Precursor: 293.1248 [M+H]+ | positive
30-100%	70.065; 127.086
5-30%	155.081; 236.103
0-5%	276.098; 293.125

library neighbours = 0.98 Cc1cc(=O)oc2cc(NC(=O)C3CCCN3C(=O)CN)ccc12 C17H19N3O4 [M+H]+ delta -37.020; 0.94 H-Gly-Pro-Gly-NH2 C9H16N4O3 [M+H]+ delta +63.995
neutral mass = 292.1172
formula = C13H16N4O4
precursor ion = C13H17N4O4+
fragments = 155.081 C7H11N2O2+, 127.086 C6H11N2O+, 70.065 C4H8N+
diagnostic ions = 70.065 = pyrrolinium (proline/pyrrolidine immonium)
smiles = NCC(=O)N1CCCC1C(=O)Nc1ccc([N+](=O)[O-])cc1
instrument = Orbitrap ID-X
collision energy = NCE 20%
